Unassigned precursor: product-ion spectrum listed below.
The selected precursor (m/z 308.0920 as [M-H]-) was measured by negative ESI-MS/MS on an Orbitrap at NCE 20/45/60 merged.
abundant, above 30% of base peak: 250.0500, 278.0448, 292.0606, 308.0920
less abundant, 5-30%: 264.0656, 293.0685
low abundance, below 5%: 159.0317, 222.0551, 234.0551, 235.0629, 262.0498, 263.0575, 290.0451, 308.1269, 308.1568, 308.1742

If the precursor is [M-H]-, then M = 308.0920 + 1.0073 = 309.0993 Da.
Within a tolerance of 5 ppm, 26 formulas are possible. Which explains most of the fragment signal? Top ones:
C8H13F2N7O4 -1.4 ppm, 100%
C10H16F5NO4 -2.2 ppm, 99%
C18H15NO4 -2.7 ppm, 100%
C9H17FN5O4P -3.0 ppm, 100%
C10H17ClFN5O3 -3.6 ppm, 99%
Equal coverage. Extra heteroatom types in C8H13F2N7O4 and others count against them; C18H15NO4 stands (-2.7 ppm, RDBE 12).
Identify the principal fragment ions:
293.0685 C17H11NO4-, loss of a methyl radical (CH3)
292.0606 C17H10NO4-, loss of CH4
278.0448 C16H8NO4-, loss of C2H6
264.0656 C16H10NO3-, loss of C2H4O
250.0500 C15H8NO3-, loss of C3H6O
Portions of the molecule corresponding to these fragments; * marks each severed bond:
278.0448 *Oc1cc2[nH]cc(C(=O)c3ccccc3)c(=O)c2cc1O*
The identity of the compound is COc1cc2[nH]cc(C(=O)c3ccccc3)c(=O)c2cc1OC, formula C18H15NO4.
